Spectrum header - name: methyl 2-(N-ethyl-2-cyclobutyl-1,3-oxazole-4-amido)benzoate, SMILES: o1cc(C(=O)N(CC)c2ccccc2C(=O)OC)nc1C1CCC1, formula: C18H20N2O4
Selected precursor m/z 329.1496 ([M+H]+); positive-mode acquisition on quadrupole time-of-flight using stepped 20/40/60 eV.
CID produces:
ProductMz,rel. int. %,assignment
150.055,98,C8H8NO2+
195.056,14,C12H7N2O+
213.066,51,C12H9N2O2+
241.097,65,C14H13N2O2+
269.129,69,C16H17N2O2+
297.124,100,C17H17N2O3+
329.150,43,C18H21N2O4+
Ion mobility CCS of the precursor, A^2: 175.1
